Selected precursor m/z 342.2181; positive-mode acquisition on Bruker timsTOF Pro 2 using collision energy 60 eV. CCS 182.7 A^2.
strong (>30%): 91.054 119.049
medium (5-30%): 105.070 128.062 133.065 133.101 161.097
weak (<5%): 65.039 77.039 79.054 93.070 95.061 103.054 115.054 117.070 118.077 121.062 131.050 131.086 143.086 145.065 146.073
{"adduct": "[M+H]+", "formula": "C20H27N3O2", "smiles": "c1cc(CNC2CCCOC2c2cnn(C)c2)c2c(c1)CC(C)(C)O2", "name": "(2R,3S)-N-[(2,2-dimethyl-2,3-dihydro-1-benzofuran-7-yl)methyl]-2-(1-methyl-1H-pyrazol-4-yl)oxan-3-amine"}
